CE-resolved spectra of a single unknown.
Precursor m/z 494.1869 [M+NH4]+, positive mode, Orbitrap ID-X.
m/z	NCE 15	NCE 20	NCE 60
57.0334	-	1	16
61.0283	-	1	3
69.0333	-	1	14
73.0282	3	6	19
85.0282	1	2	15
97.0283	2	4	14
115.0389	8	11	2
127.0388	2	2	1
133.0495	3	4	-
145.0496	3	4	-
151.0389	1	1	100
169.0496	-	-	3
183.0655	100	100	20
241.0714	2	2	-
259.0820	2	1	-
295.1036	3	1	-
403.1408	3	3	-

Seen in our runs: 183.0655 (C9H11O4+) tops the low-energy scan, 151.0389 (C8H7O3+) tops the high-energy scan.
Q: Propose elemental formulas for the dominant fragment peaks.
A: 183.0655 C9H11O4+, 151.0389 C8H7O3+, 115.0389 C5H7O3+, 97.0283 C5H5O2+, 85.0282 C4H5O2+, 73.0282 C3H5O2+, 69.0333 C4H5O+, 57.0334 C3H5O+
Q: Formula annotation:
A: C20H28O13
Q: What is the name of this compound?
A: Primeverin
Q: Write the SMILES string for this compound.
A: COC(=O)c1ccc(OC)cc1OC1OC(COC2OCC(O)C(O)C2O)C(O)C(O)C1O
